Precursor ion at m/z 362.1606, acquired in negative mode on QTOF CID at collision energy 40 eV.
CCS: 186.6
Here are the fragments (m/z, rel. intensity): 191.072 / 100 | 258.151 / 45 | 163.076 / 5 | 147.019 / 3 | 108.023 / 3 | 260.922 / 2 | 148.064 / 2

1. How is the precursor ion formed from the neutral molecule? [M+HCOO]-
2. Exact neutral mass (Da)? 317.1627
3. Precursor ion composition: C19H24NO6-
4. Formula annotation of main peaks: 258.151 C16H20NO2-, 191.072 C11H11O3-
5. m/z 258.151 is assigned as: C16H20NO2-
6. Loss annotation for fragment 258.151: C3H4O4
7. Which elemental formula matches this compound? C18H23NO4
8. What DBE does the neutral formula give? 8
9. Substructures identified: lactone, amide, benzene ring
10. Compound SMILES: c1cc2c(cc1OCC(=O)NC1CCCC1)C(C)(C)CC(=O)O2
11. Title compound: N-cyclopentyl-2-[(4,4-dimethyl-2-oxo-3,4-dihydro-2H-1-benzopyran-6-yl)oxy]acetamide
